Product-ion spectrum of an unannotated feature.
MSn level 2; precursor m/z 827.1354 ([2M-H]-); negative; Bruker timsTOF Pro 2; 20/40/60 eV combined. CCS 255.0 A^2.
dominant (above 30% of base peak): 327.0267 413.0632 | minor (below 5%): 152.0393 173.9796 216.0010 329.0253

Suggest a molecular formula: C17H16F2N2O6S
Connectivity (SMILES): NC(=O)c1ccc(NS(=O)(=O)c2ccc(OCCCC(=O)O)c(F)c2)c(F)c1
